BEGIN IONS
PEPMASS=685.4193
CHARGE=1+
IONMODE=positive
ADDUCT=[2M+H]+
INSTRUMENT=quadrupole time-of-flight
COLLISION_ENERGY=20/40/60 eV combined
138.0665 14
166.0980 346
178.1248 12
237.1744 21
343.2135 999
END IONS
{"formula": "C19H26N4O2", "fragments": "343.2135 C19H27N4O2+; 166.0980 C8H12N3O+", "smiles": "CCn1nc(C)c(NC(=O)N2Cc3ccccc3OC(C)(C)C2)c1C"}
